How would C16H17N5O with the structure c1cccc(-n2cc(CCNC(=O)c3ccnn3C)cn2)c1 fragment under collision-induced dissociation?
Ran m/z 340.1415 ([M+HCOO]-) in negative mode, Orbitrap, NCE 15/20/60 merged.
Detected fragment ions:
(41.9981,64) = CNO-
(44.9977,999)
(54.0344,84) = C3H4N-
(81.0453,38) = C4H5N2-
(169.0765,30) = C11H9N2-
(212.0823,62) = C12H10N3O-
(294.1358,613) = C16H16N5O-
